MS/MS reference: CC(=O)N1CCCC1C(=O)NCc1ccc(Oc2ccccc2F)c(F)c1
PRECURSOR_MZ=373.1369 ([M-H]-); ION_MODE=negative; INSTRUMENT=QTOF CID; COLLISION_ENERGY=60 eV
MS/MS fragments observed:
205.047(47) "C12H7F2O-"
185.040(6)
165.035(36) "C12H5O-"
138.036(23) "C7H5FNO-"
111.026(100) "C6H4FO-"
CCS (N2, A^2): 193.5
